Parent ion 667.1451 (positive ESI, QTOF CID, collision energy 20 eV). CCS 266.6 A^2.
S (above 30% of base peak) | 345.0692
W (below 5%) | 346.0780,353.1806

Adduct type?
[2M+Na]+
Exact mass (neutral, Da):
322.0790
Formula:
C13H9F3N6O
Rings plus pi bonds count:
11
